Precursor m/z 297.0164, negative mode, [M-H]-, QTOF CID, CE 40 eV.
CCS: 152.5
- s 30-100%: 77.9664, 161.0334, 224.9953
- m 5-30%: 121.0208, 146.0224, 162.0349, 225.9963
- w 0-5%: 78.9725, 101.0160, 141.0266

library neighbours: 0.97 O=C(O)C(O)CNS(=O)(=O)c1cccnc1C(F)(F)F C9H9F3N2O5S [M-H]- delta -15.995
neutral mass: 298.0235
candidate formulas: C9H9F3N2O4S (+0.6 ppm), C7H11F4O6P (+2.5 ppm), C6H10F4N2O5S (-3.3 ppm), C9H6F4N2O5 (+8.0 ppm); 77 CHNOPSFCl formulas within 10 ppm
formula: C9H9F3N2O4S
smiles: O=C(O)CCNS(=O)(=O)c1cccnc1C(F)(F)F
